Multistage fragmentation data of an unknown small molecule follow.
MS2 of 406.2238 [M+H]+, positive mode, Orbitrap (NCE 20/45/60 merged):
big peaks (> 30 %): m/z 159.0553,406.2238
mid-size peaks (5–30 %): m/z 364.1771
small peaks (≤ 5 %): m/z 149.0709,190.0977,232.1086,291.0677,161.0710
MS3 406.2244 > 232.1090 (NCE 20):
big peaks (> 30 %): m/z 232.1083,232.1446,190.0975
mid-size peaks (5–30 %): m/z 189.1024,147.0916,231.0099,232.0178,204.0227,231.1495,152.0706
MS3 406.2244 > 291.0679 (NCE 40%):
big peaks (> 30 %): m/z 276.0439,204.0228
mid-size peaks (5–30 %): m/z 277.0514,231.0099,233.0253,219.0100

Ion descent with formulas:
C23H28N5O2+ -(C11H14N2)-> C12H14N3O2+
{"formula": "C23H27N5O2", "class": "Organoheterocyclic compounds > Piperidines > N-acylpiperidines", "smiles": "Cc1nc2ccc(C(=O)N3CCC4(CC3)CC(=O)c3c(cnn3C(C)C)C4)cc2[nH]1"}
